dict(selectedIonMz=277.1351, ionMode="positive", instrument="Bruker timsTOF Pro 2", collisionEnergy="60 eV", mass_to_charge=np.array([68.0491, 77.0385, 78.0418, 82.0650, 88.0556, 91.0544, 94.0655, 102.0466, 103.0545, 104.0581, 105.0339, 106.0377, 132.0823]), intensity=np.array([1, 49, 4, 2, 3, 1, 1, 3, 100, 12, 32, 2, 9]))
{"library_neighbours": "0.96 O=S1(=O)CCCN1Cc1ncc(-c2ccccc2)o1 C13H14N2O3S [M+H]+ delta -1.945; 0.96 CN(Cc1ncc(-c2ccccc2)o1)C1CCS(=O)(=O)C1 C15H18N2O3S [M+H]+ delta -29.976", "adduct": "[M+H]+", "neutral_mass": "276.1274", "candidate_formulas": "C16H21O2P (-0.3 ppm), C15H17FN2O2 (+1.5 ppm), C14H22ClFO2 (-5.1 ppm), C10H17F5N2O (+6.2 ppm), C10H20N4O3S (+8.0 ppm); 18 CHNOPSFCl formulas within 10 ppm", "formula": "C15H17FN2O2", "precursor_ion": "C15H18FN2O2+", "fragments": "132.0823 C6H11FNO+; 88.0556 C4H7FN+; 77.0385 C6H5+", "diagnostic_ions": "77.0385 = phenyl", "smiles": "OCC1CC(F)CN1Cc1ncc(-c2ccccc2)o1"}
